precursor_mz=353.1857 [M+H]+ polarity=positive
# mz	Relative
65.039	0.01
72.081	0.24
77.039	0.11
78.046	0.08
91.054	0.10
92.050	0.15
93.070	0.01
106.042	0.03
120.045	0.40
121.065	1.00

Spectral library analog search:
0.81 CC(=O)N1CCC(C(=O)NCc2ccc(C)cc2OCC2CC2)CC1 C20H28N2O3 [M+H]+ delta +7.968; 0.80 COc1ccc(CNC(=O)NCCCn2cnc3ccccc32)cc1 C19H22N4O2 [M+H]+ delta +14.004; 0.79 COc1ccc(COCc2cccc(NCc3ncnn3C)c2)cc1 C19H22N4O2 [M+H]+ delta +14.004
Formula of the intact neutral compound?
C21H24N2O3
Ion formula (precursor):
C21H25N2O3+
The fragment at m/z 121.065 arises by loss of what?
C13H16N2O2
Propose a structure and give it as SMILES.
COc1ccc(CCC(=O)Nc2ccccc2C(=O)N2CCCC2)cc1
Instrument:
Bruker timsTOF Pro 2
Which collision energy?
60 eV
Collision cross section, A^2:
180.5
